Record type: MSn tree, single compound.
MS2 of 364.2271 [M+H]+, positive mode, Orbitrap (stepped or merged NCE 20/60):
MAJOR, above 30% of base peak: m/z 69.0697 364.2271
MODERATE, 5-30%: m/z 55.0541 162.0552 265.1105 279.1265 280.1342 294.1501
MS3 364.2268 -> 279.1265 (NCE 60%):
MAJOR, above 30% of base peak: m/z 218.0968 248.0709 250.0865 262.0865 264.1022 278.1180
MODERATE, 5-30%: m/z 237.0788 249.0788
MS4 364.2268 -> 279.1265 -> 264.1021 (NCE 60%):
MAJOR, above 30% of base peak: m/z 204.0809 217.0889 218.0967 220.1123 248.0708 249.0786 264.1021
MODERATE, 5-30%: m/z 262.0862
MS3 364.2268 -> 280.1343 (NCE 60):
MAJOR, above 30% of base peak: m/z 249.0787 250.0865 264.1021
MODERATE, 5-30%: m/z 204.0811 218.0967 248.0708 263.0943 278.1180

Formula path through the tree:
C24H30NO2+ -(C6H13)-> C18H17NO2+ -(CH3)-> C17H14NO2+
C24H30NO2+ -(C6H12)-> C18H18NO2+
Deduce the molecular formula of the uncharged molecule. C24H29NO2. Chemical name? 6-(1-(5,6,7,8-Tetrahydro-3,5,5,8,8-pentamethyl-2-naphthalenyl)cyclopropyl)-3-pyridinecarboxylic acid. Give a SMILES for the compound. Cc1cc2c(cc1C1(c3ccc(C(=O)O)cn3)CC1)C(C)(C)CCC2(C)C.
